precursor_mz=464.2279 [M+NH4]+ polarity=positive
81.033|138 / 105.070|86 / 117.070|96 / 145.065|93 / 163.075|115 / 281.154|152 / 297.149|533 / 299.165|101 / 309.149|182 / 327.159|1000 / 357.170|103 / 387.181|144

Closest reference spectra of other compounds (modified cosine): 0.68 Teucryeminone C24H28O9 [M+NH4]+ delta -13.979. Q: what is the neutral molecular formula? C24H30O8. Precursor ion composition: C24H34NO8+. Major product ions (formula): 387.181 C22H27O6+; 357.170 C21H25O5+; 327.159 C20H23O4+; 309.149 C20H21O3+; 297.149 C19H21O3+; 281.154 C19H21O2+; 163.075 C10H11O2+; 81.033 C5H5O+. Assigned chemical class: Dicarboxylic acids and derivatives. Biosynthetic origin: Terpenoids / Diterpenoids / Colensane and Clerodane diterpenoids. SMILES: CC(=O)OCC12C(=O)CC(C)C3(CC(c4ccoc4)OC3OC(C)=O)C1CCCC21CO1. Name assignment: Gnaphalidin. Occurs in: Teucrium gnaphalodes. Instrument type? Orbitrap ID-X. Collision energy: merged NCE 15/20/60.
